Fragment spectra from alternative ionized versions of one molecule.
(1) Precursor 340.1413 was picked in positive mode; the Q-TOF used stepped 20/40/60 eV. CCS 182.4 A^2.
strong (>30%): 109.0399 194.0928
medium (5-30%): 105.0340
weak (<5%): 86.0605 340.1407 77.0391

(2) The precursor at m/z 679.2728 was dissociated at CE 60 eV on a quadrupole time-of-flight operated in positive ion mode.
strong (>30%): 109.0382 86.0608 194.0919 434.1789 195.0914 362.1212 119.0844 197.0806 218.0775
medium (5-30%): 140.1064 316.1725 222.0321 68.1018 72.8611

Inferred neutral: 339.1340 from 340.1413 as [M+H]+; 339.1328 from 679.2728 as [2M+H]+
Formula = C17H17N5O3
Fragments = from the [M+H]+ precursor, 194.0928 C9H12N3O2+, 109.0399 C5H5N2O+, 86.0605 C4H8NO+
Smiles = Cc1cc(C(=O)N2CCOCC2c2noc(-c3ccccc3)n2)[nH]n1
